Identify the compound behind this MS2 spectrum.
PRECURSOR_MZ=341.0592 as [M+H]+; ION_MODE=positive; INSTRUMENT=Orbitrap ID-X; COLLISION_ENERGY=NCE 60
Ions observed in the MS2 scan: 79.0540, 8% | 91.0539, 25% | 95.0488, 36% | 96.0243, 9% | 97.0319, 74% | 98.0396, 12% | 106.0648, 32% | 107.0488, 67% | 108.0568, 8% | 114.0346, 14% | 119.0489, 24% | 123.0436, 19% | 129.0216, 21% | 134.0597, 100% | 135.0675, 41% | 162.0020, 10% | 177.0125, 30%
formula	C14H13FN2O5S
smiles	O=C(O)C(Cc1ccc(O)cc1)NS(=O)(=O)c1cncc(F)c1
